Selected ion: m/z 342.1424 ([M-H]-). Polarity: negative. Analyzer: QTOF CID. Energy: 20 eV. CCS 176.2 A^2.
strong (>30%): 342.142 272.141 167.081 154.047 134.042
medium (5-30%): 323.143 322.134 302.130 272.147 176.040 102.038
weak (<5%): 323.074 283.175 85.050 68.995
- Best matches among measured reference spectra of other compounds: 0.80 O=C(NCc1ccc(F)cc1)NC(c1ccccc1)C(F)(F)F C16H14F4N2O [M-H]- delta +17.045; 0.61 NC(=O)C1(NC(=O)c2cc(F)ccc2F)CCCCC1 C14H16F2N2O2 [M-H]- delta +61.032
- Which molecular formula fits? C16H20F3N3O2
- Assign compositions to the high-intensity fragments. 323.143 C16H19F2N3O2-, 322.134 C16H18F2N3O2-, 302.130 C16H17FN3O2-, 272.141 C15H18N3O2-, 154.047 C8H6F2N-, 68.995 CF3-
- What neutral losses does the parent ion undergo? FH (hydrogen fluoride) to 322.134
- Assigned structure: O=C(NCCCN1CCCC1=O)NC(c1ccccc1)C(F)(F)F
